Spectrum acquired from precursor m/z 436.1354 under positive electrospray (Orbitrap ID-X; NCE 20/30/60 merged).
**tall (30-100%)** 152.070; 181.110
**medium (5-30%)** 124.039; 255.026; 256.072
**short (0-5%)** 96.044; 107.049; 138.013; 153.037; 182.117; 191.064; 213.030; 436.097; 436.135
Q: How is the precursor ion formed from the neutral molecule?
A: [M+H]+
Q: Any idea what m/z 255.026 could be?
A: C10H11N2O2S2+
Q: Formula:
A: C20H25N3O4S2
Q: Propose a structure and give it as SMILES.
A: CCOc1ccc(OCC)c(NS(=O)(=O)c2c(C)sc(C)c2-c2cc(C)[nH]n2)c1
